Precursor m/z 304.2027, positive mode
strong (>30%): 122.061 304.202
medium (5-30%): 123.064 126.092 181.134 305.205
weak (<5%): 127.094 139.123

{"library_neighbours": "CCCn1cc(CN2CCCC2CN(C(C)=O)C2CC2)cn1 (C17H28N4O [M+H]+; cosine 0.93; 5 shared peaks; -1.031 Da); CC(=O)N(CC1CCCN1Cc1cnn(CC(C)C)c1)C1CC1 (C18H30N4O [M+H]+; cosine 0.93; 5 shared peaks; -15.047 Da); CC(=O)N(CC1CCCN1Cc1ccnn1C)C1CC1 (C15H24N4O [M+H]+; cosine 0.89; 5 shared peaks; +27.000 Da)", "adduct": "[M+H]+", "neutral_mass": "303.1947", "formula": "C17H25N3O2", "fragments": "181.134 C10H17N2O+; 126.092 C7H12NO+; 122.061 C7H8NO+", "smiles": "COc1ccc(CN2CCCC2CN(C(C)=O)C2CC2)cn1", "instrument": "Bruker timsTOF Pro 2", "collision_energy": "20 eV", "ccs": "170.4"}
